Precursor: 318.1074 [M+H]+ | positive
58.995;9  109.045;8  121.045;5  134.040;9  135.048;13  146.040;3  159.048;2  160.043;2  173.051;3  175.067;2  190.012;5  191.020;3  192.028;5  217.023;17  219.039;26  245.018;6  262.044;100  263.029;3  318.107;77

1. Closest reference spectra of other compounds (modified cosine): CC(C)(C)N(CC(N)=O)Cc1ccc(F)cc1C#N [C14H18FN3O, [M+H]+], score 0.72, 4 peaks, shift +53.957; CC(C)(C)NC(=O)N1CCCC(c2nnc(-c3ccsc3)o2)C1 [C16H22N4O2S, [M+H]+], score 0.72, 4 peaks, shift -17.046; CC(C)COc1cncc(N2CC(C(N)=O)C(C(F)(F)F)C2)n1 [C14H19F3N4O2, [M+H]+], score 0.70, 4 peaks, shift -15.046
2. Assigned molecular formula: C16H16FN3OS
3. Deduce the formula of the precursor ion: C16H17FN3OS+
4. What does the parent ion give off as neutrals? C4H8 (butene) to 262.044
5. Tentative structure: CC(C)(C)NC(=O)c1csc2nc(-c3ccc(F)cc3)cn12
6. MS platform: Orbitrap ID-X, MSn scans merged into one pseudo-MS2
7. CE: NCE 20/40/45/60 merged
